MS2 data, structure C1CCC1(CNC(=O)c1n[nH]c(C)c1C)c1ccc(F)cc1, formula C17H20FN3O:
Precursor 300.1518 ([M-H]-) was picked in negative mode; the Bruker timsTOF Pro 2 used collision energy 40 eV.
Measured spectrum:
m/z: 300.151; Int: 71 <C17H19FN3O->
m/z: 272.122; Int: 128 <C15H15FN3O->
m/z: 229.116; Int: 42
m/z: 188.088; Int: 56 <C12H11FN->
m/z: 176.050; Int: 66
m/z: 150.068; Int: 91 <C7H8N3O->
m/z: 148.056; Int: 93 <C9H7FN->
m/z: 134.035; Int: 46 <C6H4N3O->
m/z: 121.045; Int: 26 <C8H6F->
m/z: 95.062; Int: 999 <C5H7N2->
CCS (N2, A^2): 177.6
